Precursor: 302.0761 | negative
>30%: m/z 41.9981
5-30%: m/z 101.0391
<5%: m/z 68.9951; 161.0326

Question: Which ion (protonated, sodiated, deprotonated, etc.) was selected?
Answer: [M-H]-
Question: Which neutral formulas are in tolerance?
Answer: C12H12F3N3O3 (+1.0 ppm), C8H11F2N9S (+2.5 ppm), C10H17N5O2S2 (+3.3 ppm), C10H17F3NO4P (-4.5 ppm); 26 CHNOPSFCl formulas within 5 ppm
Question: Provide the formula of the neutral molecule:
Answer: C12H12F3N3O3
Question: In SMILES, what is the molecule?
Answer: Cc1cc(C(F)(F)F)nc(C(=O)NCC2(C(=O)O)CC2)n1
Question: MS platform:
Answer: Orbitrap ID-X
Question: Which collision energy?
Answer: NCE 60%
